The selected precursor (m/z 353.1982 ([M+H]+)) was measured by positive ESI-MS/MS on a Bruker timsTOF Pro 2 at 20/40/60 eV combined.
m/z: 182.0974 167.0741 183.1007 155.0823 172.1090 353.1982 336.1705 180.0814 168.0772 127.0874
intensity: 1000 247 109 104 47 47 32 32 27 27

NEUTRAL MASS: 352.1899
PRECURSOR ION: C20H25N4O2+
FRAGMENTS: 336.1705 C20H22N3O2+, 182.0974 C13H12N+, 172.1090 C7H14N3O2+, 167.0741 C12H9N+, 155.0823 C7H11N2O2+
NEUTRAL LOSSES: H3N (ammonia) to 336.1705
FORMULA: C20H24N4O2
RDBE: 11
GROUPS: amide; urea; benzene ring; pyridine; piperidine
SMILES: CC(NC(=O)C1CCCN(C(N)=O)C1)c1ccc(-c2cccnc2)cc1
NAME: N3-{1-[4-(pyridin-3-yl)phenyl]ethyl}piperidine-1,3-dicarboxamide
